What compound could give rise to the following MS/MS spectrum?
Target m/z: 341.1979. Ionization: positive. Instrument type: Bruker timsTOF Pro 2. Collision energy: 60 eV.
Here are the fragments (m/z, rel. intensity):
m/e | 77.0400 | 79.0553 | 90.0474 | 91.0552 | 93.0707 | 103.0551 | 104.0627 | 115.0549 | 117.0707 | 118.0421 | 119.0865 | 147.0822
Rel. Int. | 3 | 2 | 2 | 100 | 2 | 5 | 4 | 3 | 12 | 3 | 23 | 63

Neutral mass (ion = [M+H]+): 341.1979 - 1.0073 = 340.1906 Da.
Elemental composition C19H24N4O2 (+2.1 ppm, RDBE 10), picked from 39 formulas within 10 ppm.
Fragments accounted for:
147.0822 C10H11O+, loss of C9H14N4O
119.0865 C9H11+, loss of C10H14N4O2
117.0707 C9H9+, loss of C10H16N4O2
115.0549 C9H7+, loss of C10H18N4O2
104.0627 C8H8+, loss of C11H17N4O2
103.0551 C8H7+, loss of C11H18N4O2
91.0552 C7H7+, loss of C12H18N4O2; benzyl/tropylium
Which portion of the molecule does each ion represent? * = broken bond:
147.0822 *C(=O)c1ccc(CCC)cc1
119.0865 *c1ccc(CCC)cc1
117.0707 *c1ccc(CCC)cc1
104.0627 *CCc1ccc(*)cc1
What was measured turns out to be C(N)(=O)c1cc(C2CCCN(C(=O)c3ccc(CCC)cc3)C2)n[nH]1, i.e. C19H24N4O2.
